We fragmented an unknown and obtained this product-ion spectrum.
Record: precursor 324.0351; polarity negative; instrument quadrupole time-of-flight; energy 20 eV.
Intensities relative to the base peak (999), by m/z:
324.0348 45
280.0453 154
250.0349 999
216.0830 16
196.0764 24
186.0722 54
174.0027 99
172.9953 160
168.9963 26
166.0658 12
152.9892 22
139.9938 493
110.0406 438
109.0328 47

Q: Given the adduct [M-H]-, what is the neutral mass? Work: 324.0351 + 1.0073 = 325.0424 Da.
formula_candidates=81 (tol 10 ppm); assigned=C14H12FNO5S; error=+1.1 ppm; rdbe=9
Breaking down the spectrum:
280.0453 C13H11FNO3S-, loss of carbon dioxide (CO2)
250.0349 C12H9FNO2S-, loss of C2H2O3
174.0027 C6H5FNO2S-, loss of C8H6O3
172.9953 C6H4FNO2S-, loss of C8H7O3
139.9938 C6H4O2S-, loss of C8H7FNO3
110.0406 C6H5FN-, loss of C8H6O5S
Suggested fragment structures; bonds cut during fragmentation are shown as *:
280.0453 *c1cc(S(=O)(=O)Nc2ccccc2F)ccc1OC
250.0349 *c1ccc(S(=O)(=O)Nc2ccccc2F)cc1*
174.0027 *S(=O)(=O)Nc1ccccc1F
172.9953 *S(=O)(=O)Nc1ccccc1F
Conclusion: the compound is c1cc(S(=O)(=O)Nc2ccccc2F)cc(C(=O)O)c1OC, formula C14H12FNO5S.
